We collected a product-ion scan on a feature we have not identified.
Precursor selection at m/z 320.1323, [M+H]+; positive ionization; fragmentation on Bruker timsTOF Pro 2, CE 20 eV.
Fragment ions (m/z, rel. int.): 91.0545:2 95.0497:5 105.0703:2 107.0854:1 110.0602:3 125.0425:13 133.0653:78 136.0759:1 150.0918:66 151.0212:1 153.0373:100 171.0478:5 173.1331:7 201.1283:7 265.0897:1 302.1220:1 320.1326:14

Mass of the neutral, [M+H]+ basis: 320.1323 - 1.0073 = 319.1250 Da
41 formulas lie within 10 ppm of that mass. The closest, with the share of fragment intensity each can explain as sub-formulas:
C14H22FNO4S -1.0 ppm, 97%
C17H21NO3S +2.5 ppm, 100%
C11H22N5O2PS +5.8 ppm, 100%
C10H18FN7O2S +7.4 ppm, 99%
C12H19F2N5OS -8.8 ppm, 99%
Coverage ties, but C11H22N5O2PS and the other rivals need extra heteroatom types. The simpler C17H21NO3S is right (+2.5 ppm; RDBE 8).
Fragment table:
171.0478 C8H11O2S+, loss of C9H11NO
153.0373 C8H9OS+, loss of C9H13NO2
150.0918 C9H12NO+, loss of C8H10O2S
133.0653 C9H9O+, loss of C8H13NO2S
125.0425 C7H9S+, loss of C10H13NO3
110.0602 C6H8NO+, loss of C11H14O2S
95.0497 C6H7O+, loss of C11H15NO2S
Assign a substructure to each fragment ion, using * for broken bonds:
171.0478 *S(=O)(=O)c1cc(C)ccc1C
150.0918 *C1(C(=O)NCC#C)CCCC1
110.0602 *NC(=O)C1(*)CCCC1
95.0497 *C(=O)C1(*)CCCC1
The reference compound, c1(C)ccc(C)c(S(=O)(=O)C2(C(=O)NCC#C)CCCC2)c1, has the formula C17H21NO3S.
